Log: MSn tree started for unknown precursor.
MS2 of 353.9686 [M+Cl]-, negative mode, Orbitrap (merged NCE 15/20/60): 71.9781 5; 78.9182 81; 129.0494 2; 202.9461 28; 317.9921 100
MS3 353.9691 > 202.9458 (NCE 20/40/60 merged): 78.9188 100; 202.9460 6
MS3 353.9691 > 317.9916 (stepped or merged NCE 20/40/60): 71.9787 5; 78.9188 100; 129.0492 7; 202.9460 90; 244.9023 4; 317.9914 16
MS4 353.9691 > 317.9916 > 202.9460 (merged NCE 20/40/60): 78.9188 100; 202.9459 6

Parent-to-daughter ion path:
C10H14BrClN3O2S- -(C5H10ClNS)-> C5H4BrN2O2-
C10H14BrClN3O2S- -(ClH)-> C10H13BrN3O2S- -(C5H9NS)-> C5H4BrN2O2-
Question: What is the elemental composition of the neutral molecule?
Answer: C10H14BrN3O2S
Question: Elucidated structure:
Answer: CC(C)CNC(=S)NNC(=O)c1ccc(Br)o1
Question: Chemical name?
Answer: 2-(5-bromo-2-furoyl)-N-isobutylhydrazinecarbothioamide
